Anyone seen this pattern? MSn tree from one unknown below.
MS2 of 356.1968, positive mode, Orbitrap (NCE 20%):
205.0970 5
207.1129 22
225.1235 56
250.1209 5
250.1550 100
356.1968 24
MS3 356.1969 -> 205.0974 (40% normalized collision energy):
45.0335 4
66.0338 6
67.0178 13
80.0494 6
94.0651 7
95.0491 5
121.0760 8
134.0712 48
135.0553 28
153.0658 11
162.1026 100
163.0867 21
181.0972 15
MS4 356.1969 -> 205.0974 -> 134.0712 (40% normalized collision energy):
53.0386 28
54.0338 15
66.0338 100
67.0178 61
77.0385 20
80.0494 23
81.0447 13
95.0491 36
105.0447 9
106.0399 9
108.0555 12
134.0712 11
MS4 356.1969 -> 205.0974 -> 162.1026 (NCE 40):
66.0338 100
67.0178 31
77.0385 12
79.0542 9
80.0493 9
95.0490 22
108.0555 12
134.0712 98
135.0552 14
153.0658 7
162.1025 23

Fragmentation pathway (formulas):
C20H26N3O3+ -(C9H13NO)-> C11H13N2O2+
1. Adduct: [M+H]+
2. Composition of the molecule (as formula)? C20H25N3O3
3. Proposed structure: c1(C(=O)N2CCOc3ccccc3C2)nn(CC)c2c1CC(C)OC2C
